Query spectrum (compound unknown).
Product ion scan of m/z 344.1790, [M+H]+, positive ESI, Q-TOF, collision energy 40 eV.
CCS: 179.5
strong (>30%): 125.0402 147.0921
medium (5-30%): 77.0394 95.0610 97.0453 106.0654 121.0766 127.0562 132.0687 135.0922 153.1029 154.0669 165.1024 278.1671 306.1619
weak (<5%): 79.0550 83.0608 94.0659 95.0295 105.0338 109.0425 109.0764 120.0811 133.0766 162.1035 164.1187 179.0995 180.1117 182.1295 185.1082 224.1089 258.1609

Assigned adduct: [M+H]+. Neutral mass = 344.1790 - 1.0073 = 343.1717 Da.
Mass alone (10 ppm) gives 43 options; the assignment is C16H23F2N3O3, error +2.8 ppm, RDBE 6.
Product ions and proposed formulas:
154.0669 C5H10F2NO2+, loss of C11H14N2O
147.0921 C9H11N2+, loss of C7H13F2NO3
135.0922 C8H11N2+, loss of C8H13F2NO3
125.0402 C7H6FO+, loss of C9H18FN3O2
121.0766 C7H9N2+, loss of C9H15F2NO3
The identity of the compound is Cn1cc(C2CN(C(=O)C(F)(F)C3(O)CCCC3)CC2CO)cn1, formula C16H23F2N3O3.
